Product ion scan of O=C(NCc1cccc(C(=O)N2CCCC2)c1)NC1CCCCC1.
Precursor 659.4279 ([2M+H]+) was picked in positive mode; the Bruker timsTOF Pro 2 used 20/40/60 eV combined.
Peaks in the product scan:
abundant, over 30% at m/z 330.2179 [C19H28N3O2+].
less abundant, 5 to 30% at m/z 100.1129 [C6H14N+] / 231.1135 [C13H15N2O2+] / 248.1396 [C13H18N3O2+] / 259.1446 [C15H19N2O2+].
low abundance, up to 5% at m/z 177.0673 [C9H9N2O2+] / 659.4272.
